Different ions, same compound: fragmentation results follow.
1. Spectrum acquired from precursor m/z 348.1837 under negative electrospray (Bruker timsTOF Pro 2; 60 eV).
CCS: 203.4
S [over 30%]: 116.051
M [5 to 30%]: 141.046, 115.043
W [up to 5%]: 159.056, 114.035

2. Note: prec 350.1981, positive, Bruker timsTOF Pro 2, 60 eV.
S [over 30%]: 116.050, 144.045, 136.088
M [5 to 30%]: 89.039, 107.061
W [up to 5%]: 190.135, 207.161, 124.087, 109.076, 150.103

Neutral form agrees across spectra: 349.1910 from 348.1837 as [M-H]-; 349.1908 from 350.1981 as [M+H]+.
formula: C20H23N5O
fragments: from the [M-H]- precursor, 159.056 C9H7N2O-; 141.046 C9H5N2-; 116.051 C8H6N-; 115.043 C8H5N-
smiles: Cc1cc(N2CCC(NC(=O)c3ccc4cc[nH]c4c3)CC2)nc(C)n1
